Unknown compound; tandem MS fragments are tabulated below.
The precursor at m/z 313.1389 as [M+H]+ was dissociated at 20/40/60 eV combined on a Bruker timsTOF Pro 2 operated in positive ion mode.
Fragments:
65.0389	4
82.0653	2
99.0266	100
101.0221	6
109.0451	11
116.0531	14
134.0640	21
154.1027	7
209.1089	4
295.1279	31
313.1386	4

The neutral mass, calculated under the [M+H]+ assumption, is 313.1389 - 1.0073 = 312.1316 Da.
Accurate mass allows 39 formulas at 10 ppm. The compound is C15H21FN2O2S (+2.7 ppm, 6 rings plus double bonds).
Here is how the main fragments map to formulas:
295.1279 C15H20FN2OS+, loss of water (H2O)
134.0640 C5H12NOS+, loss of C10H10FNO
116.0531 C5H10NS+, loss of C10H12FNO2
109.0451 C7H6F+, loss of C8H16N2O2S; fluorobenzyl
99.0266 C5H7S+, loss of C10H15FN2O2
Bond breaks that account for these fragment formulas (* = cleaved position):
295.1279 *C1(CNC(=O)NCCCc2cccc(F)c2)CCSC1
134.0640 *NCC1(O)CCSC1
116.0531 *NCC1(*)CCSC1
109.0451 *Cc1cccc(F)c1
The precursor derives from 1-[3-(3-fluorophenyl)propyl]-3-[(3-hydroxythiolan-3-yl)methyl]urea (C15H21FN2O2S), SMILES O=C(NCCCc1cccc(F)c1)NCC1(O)CCSC1.
